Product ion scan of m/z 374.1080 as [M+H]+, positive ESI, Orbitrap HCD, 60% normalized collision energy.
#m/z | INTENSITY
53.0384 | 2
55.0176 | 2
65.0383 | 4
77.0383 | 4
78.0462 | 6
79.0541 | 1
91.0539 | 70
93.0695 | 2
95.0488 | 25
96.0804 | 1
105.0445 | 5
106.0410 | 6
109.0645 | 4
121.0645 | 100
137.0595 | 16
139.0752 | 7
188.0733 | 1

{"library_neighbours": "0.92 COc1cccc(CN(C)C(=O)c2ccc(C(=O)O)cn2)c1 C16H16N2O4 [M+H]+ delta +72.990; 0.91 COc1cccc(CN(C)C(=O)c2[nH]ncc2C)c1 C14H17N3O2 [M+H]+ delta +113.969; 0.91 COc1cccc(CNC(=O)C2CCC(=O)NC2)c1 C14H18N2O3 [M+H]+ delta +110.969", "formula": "C16H23NO5S2", "smiles": "COc1ccc(S(=O)(=O)N2CCCC3(CCS(=O)(=O)C3)C2)c(C)c1"}
